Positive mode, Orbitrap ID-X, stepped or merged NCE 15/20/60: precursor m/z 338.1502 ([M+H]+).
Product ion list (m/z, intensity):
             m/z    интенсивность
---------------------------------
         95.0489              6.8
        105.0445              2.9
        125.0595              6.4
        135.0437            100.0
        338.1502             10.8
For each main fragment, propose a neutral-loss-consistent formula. 135.0437 C8H7O2+, 95.0489 C6H7O+
Formula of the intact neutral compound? C19H19N3O3
Functional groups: amide, methoxy, benzene ring
Assigned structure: COc1ccc(C(=O)Nc2nnc(Cc3ccc(C)cc3C)o2)cc1
